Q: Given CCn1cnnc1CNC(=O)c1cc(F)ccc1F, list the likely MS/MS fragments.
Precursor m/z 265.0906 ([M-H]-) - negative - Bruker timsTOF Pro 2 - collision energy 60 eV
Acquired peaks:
#Peak m/z,Abundance
93.014,1000
73.009,437
93.020,165
113.020,96
Ion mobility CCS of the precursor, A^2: 157.7
